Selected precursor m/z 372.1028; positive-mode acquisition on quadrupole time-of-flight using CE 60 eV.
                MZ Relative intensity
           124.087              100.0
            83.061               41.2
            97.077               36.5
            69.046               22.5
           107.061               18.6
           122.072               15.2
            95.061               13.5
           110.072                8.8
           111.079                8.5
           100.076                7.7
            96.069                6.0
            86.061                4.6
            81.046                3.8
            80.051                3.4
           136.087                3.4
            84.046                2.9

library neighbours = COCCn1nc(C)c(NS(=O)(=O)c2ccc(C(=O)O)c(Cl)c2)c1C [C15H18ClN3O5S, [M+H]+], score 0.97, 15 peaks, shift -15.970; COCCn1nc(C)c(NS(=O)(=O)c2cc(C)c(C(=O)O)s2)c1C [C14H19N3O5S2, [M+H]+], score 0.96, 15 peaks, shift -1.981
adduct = [M+H]+
formula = C15H18FN3O5S
fragments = 136.087 C7H10N3+, 124.087 C6H10N3+, 110.072 C5H8N3+, 107.061 C6H7N2+, 97.077 C5H9N2+, 96.069 C5H8N2+
smiles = COCCn1nc(C)c(NS(=O)(=O)c2ccc(C(=O)O)cc2F)c1C
name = 3-fluoro-4-{[1-(2-methoxyethyl)-3,5-dimethyl-1H-pyrazol-4-yl]sulfamoyl}benzoic acid
